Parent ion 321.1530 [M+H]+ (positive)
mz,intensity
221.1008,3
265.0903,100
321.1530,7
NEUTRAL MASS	320.1460
FORMULA	C13H19F3N4O2
FRAGMENTS	265.0903 C9H12F3N4O2+
NEUTRAL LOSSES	C4H8 (butene) to 265.0903
SMILES	CC(C)(C)OC(=O)NCc1nnc2n1CC(C(F)(F)F)CC2
INSTRUMENT	Orbitrap ID-X
COLLISION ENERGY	20% (normalized)
